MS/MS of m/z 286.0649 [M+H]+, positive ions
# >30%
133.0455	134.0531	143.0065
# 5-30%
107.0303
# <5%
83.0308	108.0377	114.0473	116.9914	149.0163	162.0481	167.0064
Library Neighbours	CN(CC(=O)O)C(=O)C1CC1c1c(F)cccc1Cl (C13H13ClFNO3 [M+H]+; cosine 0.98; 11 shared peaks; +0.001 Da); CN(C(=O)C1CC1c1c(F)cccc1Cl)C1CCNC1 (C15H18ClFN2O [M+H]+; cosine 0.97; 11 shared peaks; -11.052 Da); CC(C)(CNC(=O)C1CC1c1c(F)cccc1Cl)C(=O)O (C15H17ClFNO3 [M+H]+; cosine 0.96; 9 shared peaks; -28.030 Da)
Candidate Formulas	C8H10F3N3O5 (+1.3 ppm), C13H13ClFNO3 (+2.9 ppm), C12H16NO3PS (-4.3 ppm), C9H11F4N3OS (+6.1 ppm); 42 CHNOPSFCl formulas within 10 ppm
Formula	C13H13ClFNO3
Fragments	143.0065 C7H5ClF+, 134.0531 C9H7F+, 133.0455 C9H6F+, 108.0377 C7H5F+, 107.0303 C7H4F+
Smiles	O=C(O)CCNC(=O)C1CC1c1c(F)cccc1Cl
Instrument	Bruker timsTOF Pro 2
Collision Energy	60 eV
Ccs	161.3
